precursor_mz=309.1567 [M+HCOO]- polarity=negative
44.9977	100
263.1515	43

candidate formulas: C13H20N4O2 (-0.5 ppm), C13H28OS2 (+1.3 ppm), C10H21FN4O3 (-4.8 ppm); 5 CHNOPSFCl formulas within 5 ppm
formula: C13H20N4O2
fragments: 263.1515 C13H19N4O2-
neutral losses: CH2O2 (formic acid from the adduct) to 263.1515
smiles: Cn1cc(CC(=O)NC2(C(N)=O)CCCCC2)cn1
instrument: Orbitrap ID-X
collision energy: NCE 15%
